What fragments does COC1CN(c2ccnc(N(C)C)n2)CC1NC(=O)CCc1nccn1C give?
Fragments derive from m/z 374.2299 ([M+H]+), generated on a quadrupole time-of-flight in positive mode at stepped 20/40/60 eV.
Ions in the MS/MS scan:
95.0605/66,109.0761/8,122.0717/3,137.0714/100,189.1137/9,221.1400/3,238.1667/4,374.2302/96
